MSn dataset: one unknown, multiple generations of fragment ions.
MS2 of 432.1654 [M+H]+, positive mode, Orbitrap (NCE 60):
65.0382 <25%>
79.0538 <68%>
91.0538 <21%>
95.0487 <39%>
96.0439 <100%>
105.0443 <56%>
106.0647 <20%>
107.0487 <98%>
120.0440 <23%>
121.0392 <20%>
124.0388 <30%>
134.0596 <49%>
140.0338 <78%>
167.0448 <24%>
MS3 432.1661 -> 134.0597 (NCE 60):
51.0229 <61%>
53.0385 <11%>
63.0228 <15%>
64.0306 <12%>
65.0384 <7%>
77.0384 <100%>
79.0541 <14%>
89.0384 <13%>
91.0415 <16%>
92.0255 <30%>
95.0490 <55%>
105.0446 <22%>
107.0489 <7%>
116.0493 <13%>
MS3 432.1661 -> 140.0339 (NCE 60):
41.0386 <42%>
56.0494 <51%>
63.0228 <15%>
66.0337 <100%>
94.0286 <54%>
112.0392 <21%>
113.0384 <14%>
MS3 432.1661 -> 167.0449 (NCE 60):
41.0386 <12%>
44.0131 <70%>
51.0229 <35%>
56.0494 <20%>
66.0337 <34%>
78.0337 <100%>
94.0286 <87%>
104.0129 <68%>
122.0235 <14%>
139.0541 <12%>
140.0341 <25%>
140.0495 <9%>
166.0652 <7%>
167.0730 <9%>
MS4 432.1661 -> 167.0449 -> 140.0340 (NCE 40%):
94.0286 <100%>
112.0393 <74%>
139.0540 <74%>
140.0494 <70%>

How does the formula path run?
C23H22N5O4+ -(C15H14N4O3)-> C8H8NO+
1. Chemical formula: C23H21N5O4
2. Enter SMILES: COc1ccccc1C=NNC(=O)c1cccc(C(=O)NN=Cc2ccccc2OC)n1
